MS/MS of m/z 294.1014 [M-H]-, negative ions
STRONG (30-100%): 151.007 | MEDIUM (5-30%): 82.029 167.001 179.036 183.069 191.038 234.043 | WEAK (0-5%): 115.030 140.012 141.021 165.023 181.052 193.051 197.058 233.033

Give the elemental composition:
C14H18ClN3O2
Composition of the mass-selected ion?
C14H17ClN3O2-
Which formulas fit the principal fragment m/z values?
234.043 C11H9ClN3O-, 183.069 C9H12ClN2-, 167.001 C7H4ClN2O-, 151.007 C7H4ClN2-, 82.029 C4H4NO-
What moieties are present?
amide; lactam; aniline nitrogen; benzene ring; aryl chloride
SMILES:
CCCNc1ccc(Cl)cc1NC(=O)C1CCC(=O)N1
Which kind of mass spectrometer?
Bruker timsTOF Pro 2
Energy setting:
40 eV
CCS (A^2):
181.5
